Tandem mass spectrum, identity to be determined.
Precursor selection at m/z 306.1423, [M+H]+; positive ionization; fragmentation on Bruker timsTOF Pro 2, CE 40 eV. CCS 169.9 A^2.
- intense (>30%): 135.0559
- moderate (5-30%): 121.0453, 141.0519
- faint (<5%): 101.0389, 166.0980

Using [M+H]+, the arithmetic 306.1423 - 1.0073 gives 305.1350 Da for M.
26 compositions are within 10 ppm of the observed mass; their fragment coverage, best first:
C16H17F2N3O +3.5 ppm, 100%
C9H14F3N9 +8.5 ppm, 100%
C13H18F3N3O2 -0.3 ppm, 97%
C14H22F2NO2P -2.0 ppm, 97%
Same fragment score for C16H17F2N3O and C9H14F3N9; reported formula C16H17F2N3O (error +3.5 ppm, RDBE 9).
Formulas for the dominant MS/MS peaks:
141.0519 C8H7F2+, loss of C8H11N3O
135.0559 C7H7N2O+, loss of C9H11F2N
121.0453 C8H6F+, loss of C8H12FN3O
101.0389 C8H5+, loss of C8H13F2N3O
Annotation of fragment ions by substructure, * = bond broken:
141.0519 *C(C)c1cc(F)ccc1F
135.0559 *C(=O)c1cn2c(n1)CCC2
Our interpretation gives N-[1-(2,5-difluorophenyl)ethyl]-N-methyl-5H,6H,7H-pyrrolo[1,2-a]imidazole-2-carboxamide (C16H17F2N3O): CC(c1cc(F)ccc1F)N(C)C(=O)c1cn2c(n1)CCC2
